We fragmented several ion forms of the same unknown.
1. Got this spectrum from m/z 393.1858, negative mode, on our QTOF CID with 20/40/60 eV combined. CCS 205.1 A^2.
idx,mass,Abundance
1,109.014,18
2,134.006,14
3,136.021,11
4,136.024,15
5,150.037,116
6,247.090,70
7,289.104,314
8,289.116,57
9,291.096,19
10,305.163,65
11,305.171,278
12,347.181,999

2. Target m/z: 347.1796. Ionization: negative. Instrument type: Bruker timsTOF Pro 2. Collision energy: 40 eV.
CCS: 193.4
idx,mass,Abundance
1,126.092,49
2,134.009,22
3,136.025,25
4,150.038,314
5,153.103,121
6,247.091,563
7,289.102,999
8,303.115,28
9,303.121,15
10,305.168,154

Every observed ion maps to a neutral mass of 348.1876 from 393.1858 as [M+HCOO]-, 348.1869 from 347.1796 as [M-H]-.
1. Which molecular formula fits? C19H28N2O2S
2. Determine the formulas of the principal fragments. from the [M-H]- precursor, 305.168 C17H25N2OS-, 289.102 C15H17N2O2S-, 247.091 C13H15N2OS-, 153.103 C8H13N2O-, 150.038 C8H8NS-
3. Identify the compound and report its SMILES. CC(=O)N1CCC(C(=O)NC(C)c2ccc(SC(C)C)cc2)CC1
